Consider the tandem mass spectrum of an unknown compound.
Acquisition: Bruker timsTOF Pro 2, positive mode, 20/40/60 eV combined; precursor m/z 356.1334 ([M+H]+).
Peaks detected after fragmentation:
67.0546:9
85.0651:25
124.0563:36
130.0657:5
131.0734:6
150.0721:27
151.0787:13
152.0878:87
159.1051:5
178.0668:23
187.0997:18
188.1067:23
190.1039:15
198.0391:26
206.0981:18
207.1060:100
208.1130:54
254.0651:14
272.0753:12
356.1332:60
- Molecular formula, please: C17H22FNO4S
- Write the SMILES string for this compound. N1(C(=O)C(C)S(=O)(=O)C2CCOCC2)CCCc2cccc(F)c21
